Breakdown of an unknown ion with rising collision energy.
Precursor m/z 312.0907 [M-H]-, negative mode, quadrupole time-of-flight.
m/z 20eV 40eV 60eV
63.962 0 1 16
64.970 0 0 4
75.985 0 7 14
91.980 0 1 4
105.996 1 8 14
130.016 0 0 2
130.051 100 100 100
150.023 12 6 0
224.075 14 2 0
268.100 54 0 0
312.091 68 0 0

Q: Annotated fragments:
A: 268.100 C13H18NO3S-, 224.075 C11H14NO2S-, 150.023 C4H8NO3S-, 130.051 C5H8NO3-, 105.996 C2H4NO2S-, 75.985 CH2NOS-, 63.962 O2S-
Q: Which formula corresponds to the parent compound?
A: C14H19NO5S
Q: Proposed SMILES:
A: Cc1cccc(C)c1CS(=O)(=O)N1CCOC(C(=O)O)C1
Q: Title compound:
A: 4-[(2,6-dimethylphenyl)methanesulfonyl]morpholine-2-carboxylic acid
